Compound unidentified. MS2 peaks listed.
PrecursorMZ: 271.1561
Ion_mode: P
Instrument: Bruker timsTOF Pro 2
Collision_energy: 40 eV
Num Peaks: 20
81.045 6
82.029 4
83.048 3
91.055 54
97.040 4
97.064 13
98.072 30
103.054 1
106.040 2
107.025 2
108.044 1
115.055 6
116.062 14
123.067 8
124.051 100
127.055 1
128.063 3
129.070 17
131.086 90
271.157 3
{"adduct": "[M+H]+", "formula": "C15H18N4O", "smiles": "Cn1ncc(C(=O)NCC2CCc3ccccc32)c1N"}
